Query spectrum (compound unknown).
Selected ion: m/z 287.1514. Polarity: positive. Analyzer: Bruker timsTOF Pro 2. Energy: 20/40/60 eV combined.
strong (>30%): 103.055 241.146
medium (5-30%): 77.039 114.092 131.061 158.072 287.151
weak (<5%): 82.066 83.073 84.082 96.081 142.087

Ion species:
[M+H]+
Neutral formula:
C15H18N4O2
In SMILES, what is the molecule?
n1(-c2ccccc2)cnc(CN2CCCC2(C)C(=O)O)n1
What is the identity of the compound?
2-methyl-1-[(1-phenyl-1H-1,2,4-triazol-3-yl)methyl]pyrrolidine-2-carboxylic acid
